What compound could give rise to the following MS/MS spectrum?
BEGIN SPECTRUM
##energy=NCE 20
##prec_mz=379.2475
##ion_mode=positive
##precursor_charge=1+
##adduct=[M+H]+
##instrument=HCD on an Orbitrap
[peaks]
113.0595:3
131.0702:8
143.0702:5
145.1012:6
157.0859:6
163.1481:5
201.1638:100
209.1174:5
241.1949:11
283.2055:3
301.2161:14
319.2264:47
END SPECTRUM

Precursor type [M+H]+; M(neutral) = 379.2475 - 1.0073 = 378.2402 Da.
Candidates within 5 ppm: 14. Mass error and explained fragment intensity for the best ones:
C22H34O5 -1.1 ppm, 98%
C23H35FOS +2.5 ppm, 58%
C23H38S2 -3.4 ppm, 57%
C23H30N4O -4.6 ppm, 58%
Result: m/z 319.2264 explained (C20H31O3+, C22H34O5); not explained (C23H30N4O).
Looks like C22H34O5 is the answer: fragments fit, -1.1 ppm, RDBE 6.
Main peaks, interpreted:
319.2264 C20H31O3+, loss of acetic acid (C2H4O2)
301.2161 C20H29O2+, loss of C2H6O3
241.1949 C18H25+, loss of C4H10O5
209.1174 C12H17O3+, loss of C10H18O2
201.1638 C15H21+, loss of C7H14O5
157.0859 C8H13O3+, loss of C14H22O2
145.1012 C11H13+, loss of C11H22O5
143.0702 C7H11O3+, loss of C15H24O2
131.0702 C6H11O3+, loss of C16H24O2
Substructures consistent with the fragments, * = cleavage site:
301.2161 *CC1=CCC2C(C)(C)CCCC2(C)C12CCC(C)(CC(*)=O)O2
143.0702 *C1(*)CCC(C)(CC(=O)O)O1
131.0702 *CCC(C)(CC(=O)O)O*
From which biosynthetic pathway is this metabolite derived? Terpenoids / Diterpenoids
The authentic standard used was 17-Acetoxygrindelic acid, C22H34O5, SMILES CC(=O)OCC1=CCC2C(C)(C)CCCC2(C)C12CCC(C)(CC(=O)O)O2.
